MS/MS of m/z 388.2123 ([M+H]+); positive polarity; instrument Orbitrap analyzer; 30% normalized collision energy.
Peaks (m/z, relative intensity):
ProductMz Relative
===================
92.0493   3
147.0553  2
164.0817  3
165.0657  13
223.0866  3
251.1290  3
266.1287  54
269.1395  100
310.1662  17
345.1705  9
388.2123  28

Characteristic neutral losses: C6H6 (benzene) to 310.1662. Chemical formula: C23H25N5O. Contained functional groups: amide; secondary amine; aniline nitrogen; benzene ring; pyridine; piperazine. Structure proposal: O=C(NCCc1cccnc1)c1cccnc1N1CCNC(c2ccccc2)C1. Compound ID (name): 2-(3-PHENYLPIPERAZIN-1-YL)-N-[2-(PYRIDIN-3-YL)ETHYL]PYRIDINE-3-CARBOXAMIDE.
